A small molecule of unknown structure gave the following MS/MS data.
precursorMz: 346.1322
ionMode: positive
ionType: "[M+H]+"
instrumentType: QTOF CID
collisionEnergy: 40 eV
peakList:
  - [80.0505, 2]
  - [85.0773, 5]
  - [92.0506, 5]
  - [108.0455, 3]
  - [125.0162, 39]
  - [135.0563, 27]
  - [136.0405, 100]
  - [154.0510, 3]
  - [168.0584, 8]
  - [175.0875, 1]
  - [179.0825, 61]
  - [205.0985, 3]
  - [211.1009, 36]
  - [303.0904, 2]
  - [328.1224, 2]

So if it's [M+H]+, the molecule itself is 346.1322 - 1.0073 = 345.1249 Da.
Within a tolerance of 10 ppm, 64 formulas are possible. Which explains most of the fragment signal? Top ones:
C13H17F2N5O4 +0.2 ppm, 100%
C18H20ClN3O2 +1.5 ppm, 100%
C17H20N3O3P +2.0 ppm, 100%
C16H19N5O2S -3.0 ppm, 100%
C10H18F3N5O5 -3.1 ppm, 100%
Explained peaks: C18H20ClN3O2 ties C13H17F2N5O4. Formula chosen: C18H20ClN3O2 (+1.5 ppm, RDBE 10).
Reading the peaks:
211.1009 C11H16ClN2+, loss of C7H5NO2
168.0584 C9H11ClN+, loss of C9H10N2O2
136.0405 C7H6NO2+, loss of C11H15ClN2
125.0162 C7H6Cl+, loss of C11H15N3O2; chlorobenzyl
92.0506 C6H6N+, loss of C12H15ClN2O2
85.0773 C4H9N2+, loss of C14H12ClNO2
Interpreted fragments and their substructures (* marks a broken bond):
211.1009 *N1CCN(Cc2cccc(Cl)c2)CC1
136.0405 *C(=O)c1c[nH]c(C)cc1=O
125.0162 *Cc1cccc(Cl)c1
85.0773 *N1CCN(*)CC1
Identified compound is 5-{4-[(3-chlorophenyl)methyl]piperazine-1-carbonyl}-2-methyl-1,4-dihydropyridin-4-one; C18H20ClN3O2; c1c(C)[nH]cc(C(=O)N2CCN(Cc3cccc(Cl)c3)CC2)c1=O
